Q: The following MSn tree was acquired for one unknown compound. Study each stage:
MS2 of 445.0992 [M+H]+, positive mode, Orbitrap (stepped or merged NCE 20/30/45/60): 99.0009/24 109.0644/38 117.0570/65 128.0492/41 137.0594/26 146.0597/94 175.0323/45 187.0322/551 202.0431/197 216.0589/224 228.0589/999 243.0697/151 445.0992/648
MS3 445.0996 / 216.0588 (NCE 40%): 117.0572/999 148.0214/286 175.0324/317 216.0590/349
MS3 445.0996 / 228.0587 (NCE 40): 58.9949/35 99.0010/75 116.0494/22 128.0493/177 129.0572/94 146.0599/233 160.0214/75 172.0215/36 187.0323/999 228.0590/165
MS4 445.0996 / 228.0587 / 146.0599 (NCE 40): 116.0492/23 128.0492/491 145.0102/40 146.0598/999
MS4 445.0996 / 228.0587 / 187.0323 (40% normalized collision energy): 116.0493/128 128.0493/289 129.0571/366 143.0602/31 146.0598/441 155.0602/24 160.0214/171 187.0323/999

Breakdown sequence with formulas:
C20H21N4O4S2+, minus C9H11NO4S gives C11H10N3S+
C20H21N4O4S2+, minus C8H11NO4S gives C12H10N3S+, minus C2H3N gives C10H7N2S+
{"formula": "C20H20N4O4S2", "smiles": "COc1ccc(OC)c(S(=O)(=O)NCc2c(-c3ccccc3)nc3sc(C)nn23)c1", "name": "2,5-DIMETHOXY-N-({2-METHYL-6-PHENYLIMIDAZO[2,1-B][1,3,4]THIADIAZOL-5-YL}METHYL)BENZENE-1-SULFONAMIDE"}
